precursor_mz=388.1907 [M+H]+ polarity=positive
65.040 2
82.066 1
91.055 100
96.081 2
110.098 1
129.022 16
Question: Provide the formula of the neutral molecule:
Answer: C20H26ClN5O
Question: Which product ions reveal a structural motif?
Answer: 91.055 = benzyl/tropylium
Question: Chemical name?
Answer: 7-benzyl-N-[(4-chloro-1-methyl-1H-pyrazol-3-yl)methyl]-2,7-diazaspiro[4.4]nonane-2-carboxamide
Question: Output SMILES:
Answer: Cn1cc(Cl)c(CNC(=O)N2CCC3(CCN(Cc4ccccc4)C3)C2)n1
Question: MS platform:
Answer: Bruker timsTOF Pro 2
Question: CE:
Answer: 60 eV
Question: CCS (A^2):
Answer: 191.6
